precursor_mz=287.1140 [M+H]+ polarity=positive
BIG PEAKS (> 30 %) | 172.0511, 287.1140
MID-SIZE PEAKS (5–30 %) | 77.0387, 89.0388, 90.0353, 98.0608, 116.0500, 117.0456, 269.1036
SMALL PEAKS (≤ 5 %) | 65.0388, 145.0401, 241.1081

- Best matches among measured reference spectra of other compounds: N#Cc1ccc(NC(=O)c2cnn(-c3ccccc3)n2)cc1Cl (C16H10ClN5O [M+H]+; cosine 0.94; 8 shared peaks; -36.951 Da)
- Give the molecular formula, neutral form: C14H14N4O3
- Can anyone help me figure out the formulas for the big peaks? 269.1036 C14H13N4O2+, 172.0511 C9H6N3O+, 77.0387 C6H5+
- Neutral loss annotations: H2O (water) to 269.1036
- Which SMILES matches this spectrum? O=C(O)C1CCN(C(=O)c2cnn(-c3ccccc3)n2)C1
- Instrument: Bruker timsTOF Pro 2
- Energy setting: 20/40/60 eV combined
- CCS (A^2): 165.6
